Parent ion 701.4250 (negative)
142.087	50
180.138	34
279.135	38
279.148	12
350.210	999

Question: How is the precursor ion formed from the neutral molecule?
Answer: [2M-H]-
Question: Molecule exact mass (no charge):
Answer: 351.2158
Question: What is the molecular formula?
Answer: C18H29N3O4
Question: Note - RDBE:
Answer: 6
Question: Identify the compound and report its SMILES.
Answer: O=C(NC1(C(=O)O)CCCCC1)C1CCCN(C(=O)N2CCCC2)C1
Question: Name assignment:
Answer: 1-[1-(pyrrolidine-1-carbonyl)piperidine-3-amido]cyclohexane-1-carboxylic acid
Question: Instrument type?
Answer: Bruker timsTOF Pro 2
Question: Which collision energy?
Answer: stepped 20/40/60 eV
Question: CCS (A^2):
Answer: 261.2
